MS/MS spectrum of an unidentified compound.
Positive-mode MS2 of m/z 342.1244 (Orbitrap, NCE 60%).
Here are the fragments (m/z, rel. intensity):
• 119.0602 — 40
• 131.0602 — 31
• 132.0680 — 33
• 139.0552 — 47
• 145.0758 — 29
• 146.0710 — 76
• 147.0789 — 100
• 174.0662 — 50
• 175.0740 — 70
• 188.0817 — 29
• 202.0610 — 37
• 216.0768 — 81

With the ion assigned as [M+H]+, the free molecule has mass 342.1244 - 1.0073 = 341.1171.
Elemental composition C18H16FN3O3 (-1.3 ppm, RDBE 12), picked from 33 formulas within 5 ppm.
Formulas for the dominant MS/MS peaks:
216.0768 C11H10N3O2+, loss of C7H7FO
202.0610 C10H8N3O2+, loss of C8H9FO
175.0740 C9H9N3O+, loss of C9H8FO2
174.0662 C9H8N3O+, loss of C9H9FO2
147.0789 C8H9N3+, loss of C10H8FO3
146.0710 C8H8N3+, loss of C10H9FO3
139.0552 C8H8FO+, loss of C10H9N3O2
132.0680 C8H8N2+, loss of C10H9FNO3
119.0602 C7H7N2+, loss of C11H10FNO3
Match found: C18H16FN3O3 / Cc1nc2ccccn2c(=O)c1NC(=O)C(C)Oc1ccccc1F
